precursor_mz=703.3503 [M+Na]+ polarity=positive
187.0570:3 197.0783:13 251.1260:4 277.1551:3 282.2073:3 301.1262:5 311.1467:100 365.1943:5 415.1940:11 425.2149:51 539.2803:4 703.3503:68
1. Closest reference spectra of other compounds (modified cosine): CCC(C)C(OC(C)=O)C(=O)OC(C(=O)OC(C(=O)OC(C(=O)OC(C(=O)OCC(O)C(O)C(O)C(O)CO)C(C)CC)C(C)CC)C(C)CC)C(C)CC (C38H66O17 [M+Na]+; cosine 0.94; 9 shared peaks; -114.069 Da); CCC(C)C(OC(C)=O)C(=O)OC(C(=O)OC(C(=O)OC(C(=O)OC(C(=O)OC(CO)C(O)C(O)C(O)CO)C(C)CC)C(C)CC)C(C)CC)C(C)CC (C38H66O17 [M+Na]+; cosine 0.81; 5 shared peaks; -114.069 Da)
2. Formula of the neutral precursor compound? C32H56O15
3. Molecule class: Organic acids and derivatives > Peptidomimetics > Depsipeptides
4. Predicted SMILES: CCC(C)C(OC(C)=O)C(=O)OC(C(=O)OC(C(=O)OC(C(=O)OCC(O)C(O)C(O)C(O)CO)C(C)CC)C(C)CC)C(C)CC
5. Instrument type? Orbitrap ID-X
6. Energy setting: NCE 20/45/60 merged
